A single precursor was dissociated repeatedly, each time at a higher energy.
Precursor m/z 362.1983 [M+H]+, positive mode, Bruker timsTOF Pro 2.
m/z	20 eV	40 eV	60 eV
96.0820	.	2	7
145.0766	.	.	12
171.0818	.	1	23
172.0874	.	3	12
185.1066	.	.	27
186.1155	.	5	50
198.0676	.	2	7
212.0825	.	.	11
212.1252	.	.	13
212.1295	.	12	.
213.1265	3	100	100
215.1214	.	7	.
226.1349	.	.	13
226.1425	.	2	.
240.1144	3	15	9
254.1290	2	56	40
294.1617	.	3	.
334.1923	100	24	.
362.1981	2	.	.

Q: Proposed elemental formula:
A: C21H23N5O
Q: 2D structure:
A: C#CCCC1(CCC(=O)Nc2ccc(-c3ncc4n3CCCC4)cc2)N=N1
